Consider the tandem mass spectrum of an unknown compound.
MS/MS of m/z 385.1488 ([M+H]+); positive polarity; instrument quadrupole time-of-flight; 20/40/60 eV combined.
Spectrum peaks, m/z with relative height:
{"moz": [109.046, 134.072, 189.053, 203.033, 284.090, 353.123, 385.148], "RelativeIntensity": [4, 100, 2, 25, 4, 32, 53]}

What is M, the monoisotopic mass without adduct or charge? 384.1409. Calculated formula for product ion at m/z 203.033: C9H6F3O2+. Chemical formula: C17H19F3N4O3. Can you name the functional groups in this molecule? amide; methoxy; benzene ring; trifluoromethyl. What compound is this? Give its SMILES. COCc1nc2n(n1)CC(NC(=O)c1ccc(OC(F)(F)F)c(C)c1)CC2. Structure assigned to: N-[2-(methoxymethyl)-5H,6H,7H,8H-[1,2,4]triazolo[1,5-a]pyridin-6-yl]-3-methyl-4-(trifluoromethoxy)benzamide.
